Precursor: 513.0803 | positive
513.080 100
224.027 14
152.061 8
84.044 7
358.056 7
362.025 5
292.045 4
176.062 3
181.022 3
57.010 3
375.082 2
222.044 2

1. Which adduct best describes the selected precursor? [M+H]+
2. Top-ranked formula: C24H16Cl2F2N6O
3. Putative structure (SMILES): CC1=C(C(=O)Nc2cc3cn[nH]c3cc2F)C(c2ccc(Cl)cc2F)N=C(c2ccnc(Cl)c2)N1
4. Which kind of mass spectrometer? Orbitrap ID-X
5. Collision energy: 15% (normalized)
